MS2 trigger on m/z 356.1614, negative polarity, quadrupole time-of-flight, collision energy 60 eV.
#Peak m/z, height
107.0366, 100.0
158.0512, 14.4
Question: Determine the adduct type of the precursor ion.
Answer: [M-H]-
Question: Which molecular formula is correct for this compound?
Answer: C19H23N3O4
Question: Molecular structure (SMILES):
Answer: COc1ccc(-n2ccc(C(=O)N3CCCCC3CCC(=O)O)n2)cc1
Question: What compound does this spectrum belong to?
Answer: 3-{1-[1-(4-methoxyphenyl)-1H-pyrazole-3-carbonyl]piperidin-2-yl}propanoic acid
